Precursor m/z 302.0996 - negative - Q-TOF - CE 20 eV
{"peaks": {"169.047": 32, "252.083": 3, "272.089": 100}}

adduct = [M-H]-
candidate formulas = C17H15F2NO2 (-0.7 ppm), C12H21N3O2S2 (-2.1 ppm), C20H17NS (-4.3 ppm); 45 CHNOPSFCl formulas within 10 ppm
formula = C17H15F2NO2
fragments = 272.089 C16H12F2NO-
smiles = C1OCC1(NC(=O)c1ccc(C(F)F)cc1)c1ccccc1
